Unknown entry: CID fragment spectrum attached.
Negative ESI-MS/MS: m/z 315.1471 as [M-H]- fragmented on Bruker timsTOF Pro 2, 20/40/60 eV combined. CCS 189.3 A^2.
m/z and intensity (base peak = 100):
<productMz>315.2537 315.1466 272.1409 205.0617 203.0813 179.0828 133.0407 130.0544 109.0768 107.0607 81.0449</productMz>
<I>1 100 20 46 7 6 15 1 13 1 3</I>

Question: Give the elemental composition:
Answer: C16H20N4O3
Question: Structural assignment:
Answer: CCCc1cc(C(=O)Nc2ccc(NC(=O)COC)cc2)[nH]n1
